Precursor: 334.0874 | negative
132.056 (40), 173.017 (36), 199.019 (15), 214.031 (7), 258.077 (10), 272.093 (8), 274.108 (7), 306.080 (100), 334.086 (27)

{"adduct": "[M-H]-", "candidate_formulas": "C10H20F2NO7P (+0.4 ppm), C16H13N7S (-1.9 ppm), C9H19F2N3O6S (-4.7 ppm); 40 CHNOPSFCl formulas within 5 ppm", "formula": "C16H13N7S", "fragments": "173.017 C9H5N2S-", "smiles": "Cc1cccnc1Nc1nc(-c2cccc(-n3cnnn3)c2)cs1", "instrument": "Orbitrap ID-X", "collision_energy": "NCE 20%"}
